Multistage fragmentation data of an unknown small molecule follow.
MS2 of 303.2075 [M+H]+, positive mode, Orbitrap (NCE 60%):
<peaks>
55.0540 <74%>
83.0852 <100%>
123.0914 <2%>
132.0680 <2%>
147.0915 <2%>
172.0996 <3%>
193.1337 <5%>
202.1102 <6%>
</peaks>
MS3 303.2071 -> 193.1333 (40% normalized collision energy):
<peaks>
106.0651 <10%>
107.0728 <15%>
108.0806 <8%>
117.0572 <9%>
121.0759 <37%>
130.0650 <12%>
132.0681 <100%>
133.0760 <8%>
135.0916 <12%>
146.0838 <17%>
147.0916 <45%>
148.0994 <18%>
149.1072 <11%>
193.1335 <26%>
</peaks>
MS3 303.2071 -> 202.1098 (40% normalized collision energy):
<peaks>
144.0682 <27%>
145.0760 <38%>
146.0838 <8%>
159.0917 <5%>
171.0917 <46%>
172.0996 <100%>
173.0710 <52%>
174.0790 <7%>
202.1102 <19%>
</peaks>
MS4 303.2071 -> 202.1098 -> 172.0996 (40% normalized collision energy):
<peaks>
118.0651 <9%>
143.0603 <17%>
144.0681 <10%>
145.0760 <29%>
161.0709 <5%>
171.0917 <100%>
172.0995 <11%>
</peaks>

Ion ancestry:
C18H27N2O2+ -(C7H10O)-> C11H17N2O+
C18H27N2O2+ -(C6H13O)-> C12H14N2O+ -(CH2O)-> C11H12N2+
1. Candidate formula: C18H26N2O2
2. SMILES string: Cc1ccc(N2CCOCC2)c(NC(=O)C2CCCCC2)c1
3. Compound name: N-[5-methyl-2-(4-morpholinyl)phenyl]cyclohexanecarboxamide
